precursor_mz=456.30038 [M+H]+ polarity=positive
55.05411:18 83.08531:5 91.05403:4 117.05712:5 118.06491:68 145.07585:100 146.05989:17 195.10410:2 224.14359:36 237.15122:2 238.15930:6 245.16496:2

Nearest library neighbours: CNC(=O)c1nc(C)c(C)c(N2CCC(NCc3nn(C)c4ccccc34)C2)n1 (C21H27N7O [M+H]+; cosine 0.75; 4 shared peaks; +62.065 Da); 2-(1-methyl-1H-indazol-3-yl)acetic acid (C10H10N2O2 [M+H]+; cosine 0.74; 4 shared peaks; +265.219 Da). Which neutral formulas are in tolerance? C30H37N3O (-1.2 ppm), C19H42FN5O4S (-2.3 ppm), C19H39F2N5O5 (+2.6 ppm); 29 CHNOPSFCl formulas within 5 ppm. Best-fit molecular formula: C30H37N3O. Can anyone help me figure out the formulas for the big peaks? 224.14359 C16H18N+; 146.05989 C9H8NO+; 145.07585 C9H9N2+; 118.06491 C8H8N+; 55.05411 C4H7+. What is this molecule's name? (1R,2R)-2-PCCA. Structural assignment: CCCc1ccc(-c2ccc(N(CC(N)C(C)CC)C(=O)C3CC3c3ccccn3)cc2)cc1. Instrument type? Orbitrap ID-X. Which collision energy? NCE 60.
